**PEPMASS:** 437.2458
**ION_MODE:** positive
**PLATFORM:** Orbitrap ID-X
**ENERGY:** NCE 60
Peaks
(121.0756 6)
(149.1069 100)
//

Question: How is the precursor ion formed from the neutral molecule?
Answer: [M+H]+
Question: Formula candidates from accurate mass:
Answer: C24H29FN6O (-0.4 ppm), C15H32N8O7 (-2.0 ppm), C17H35F3N2O7 (-2.6 ppm), C16H36N8O2S2 (-4.0 ppm), C18H34ClFN6O3 (+4.7 ppm); 49 CHNOPSFCl formulas within 5 ppm
Question: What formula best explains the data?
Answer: C24H29FN6O
Question: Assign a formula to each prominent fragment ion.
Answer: 149.1069 C9H13N2+, 121.0756 C7H9N2+
Question: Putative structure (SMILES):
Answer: Fc1c(-c2ccc(OC)cc2)ncnc1N1CCN(Cc2c3c(nn2C)CCCC3)CC1
